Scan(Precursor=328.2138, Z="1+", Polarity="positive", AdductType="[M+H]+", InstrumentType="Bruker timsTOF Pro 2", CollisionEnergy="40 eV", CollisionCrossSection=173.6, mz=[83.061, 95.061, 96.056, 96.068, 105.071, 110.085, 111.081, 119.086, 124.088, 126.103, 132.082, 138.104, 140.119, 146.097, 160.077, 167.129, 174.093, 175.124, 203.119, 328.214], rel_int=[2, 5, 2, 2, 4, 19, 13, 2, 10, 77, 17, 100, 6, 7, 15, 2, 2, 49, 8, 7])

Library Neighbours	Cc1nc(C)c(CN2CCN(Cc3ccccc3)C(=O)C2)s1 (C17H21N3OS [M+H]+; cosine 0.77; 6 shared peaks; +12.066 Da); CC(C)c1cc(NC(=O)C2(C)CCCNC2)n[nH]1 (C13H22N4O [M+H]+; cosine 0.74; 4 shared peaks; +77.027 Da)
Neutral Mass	327.2059
Candidate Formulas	C10H27ClFN9 (+1.0 ppm), C18H25N5O (+1.9 ppm), C14H31ClFN3O2 (-7.2 ppm), C15H29N5OS (-8.4 ppm); 17 CHNOPSFCl formulas within 10 ppm
Formula	C18H25N5O
Fragments	175.124 C11H15N2+; 138.104 C7H12N3+; 126.103 C6H12N3+
Smiles	C1CN(Cc2cnc(N(C)C)n2C)C(c2ccccc2C)C(=O)N1
Name	4-{[2-(dimethylamino)-1-methyl-1H-imidazol-5-yl]methyl}-3-(2-methylphenyl)piperazin-2-one
